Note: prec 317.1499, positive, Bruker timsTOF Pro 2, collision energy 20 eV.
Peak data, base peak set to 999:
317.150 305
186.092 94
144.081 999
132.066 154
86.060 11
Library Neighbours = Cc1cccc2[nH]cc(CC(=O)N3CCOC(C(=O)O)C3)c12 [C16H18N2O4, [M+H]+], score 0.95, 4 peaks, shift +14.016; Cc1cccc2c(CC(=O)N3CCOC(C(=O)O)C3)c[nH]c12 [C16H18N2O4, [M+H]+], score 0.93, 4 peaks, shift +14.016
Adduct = [M+H]+
Neutral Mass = 316.1423
Formula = C17H20N2O4
Smiles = Cn1cc(CCC(=O)N2CCOC(C(=O)O)C2)c2ccccc21
